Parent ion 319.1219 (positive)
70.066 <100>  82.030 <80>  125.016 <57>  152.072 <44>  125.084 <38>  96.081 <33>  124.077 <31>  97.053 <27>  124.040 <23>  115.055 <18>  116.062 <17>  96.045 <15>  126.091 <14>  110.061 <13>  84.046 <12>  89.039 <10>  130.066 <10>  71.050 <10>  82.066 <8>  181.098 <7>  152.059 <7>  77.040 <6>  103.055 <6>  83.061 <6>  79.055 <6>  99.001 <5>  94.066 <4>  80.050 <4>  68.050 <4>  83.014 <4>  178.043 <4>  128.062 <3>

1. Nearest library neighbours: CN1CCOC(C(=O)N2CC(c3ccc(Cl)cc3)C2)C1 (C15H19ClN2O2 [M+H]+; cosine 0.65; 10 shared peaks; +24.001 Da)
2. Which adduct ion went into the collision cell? [M+H]+
3. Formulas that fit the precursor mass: C8H21ClFN6O2P (+3.2 ppm), C17H19ClN2O2 (+3.5 ppm), C10H21F3N4S2 (-4.2 ppm), C7H14F4N8O2 (-9.3 ppm); 59 CHNOPSFCl formulas within 10 ppm
4. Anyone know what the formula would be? C17H19ClN2O2
5. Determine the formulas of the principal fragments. 152.072 C8H10NO2+, 125.084 C7H11NO+, 125.016 C7H6Cl+, 82.030 C4H4NO+, 70.066 C4H8N+
6. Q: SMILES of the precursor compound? CCCc1nc(C)c(C(=O)N2CC(c3cccc(Cl)c3)C2)o1
7. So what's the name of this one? 5-[3-(3-chlorophenyl)azetidine-1-carbonyl]-4-methyl-2-propyl-1,3-oxazole
8. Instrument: Bruker timsTOF Pro 2
9. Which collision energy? 60 eV
10. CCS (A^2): 184.7
